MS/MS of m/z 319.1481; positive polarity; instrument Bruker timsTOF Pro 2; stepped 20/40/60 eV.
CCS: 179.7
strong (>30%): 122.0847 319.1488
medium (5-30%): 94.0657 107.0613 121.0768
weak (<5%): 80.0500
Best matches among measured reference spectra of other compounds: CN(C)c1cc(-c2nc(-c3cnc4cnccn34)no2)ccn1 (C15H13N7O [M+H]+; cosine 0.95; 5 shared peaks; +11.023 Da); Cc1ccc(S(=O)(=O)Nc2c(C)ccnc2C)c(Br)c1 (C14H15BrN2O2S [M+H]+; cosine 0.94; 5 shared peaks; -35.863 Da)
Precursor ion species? [M+H]+
Elemental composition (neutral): C17H22N2O2S
RDBE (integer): 8
Structural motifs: sulfonamide, benzene ring, pyridine
Please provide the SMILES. Cc1ccnc(C)c1NS(=O)(=O)c1ccc(CC(C)C)cc1
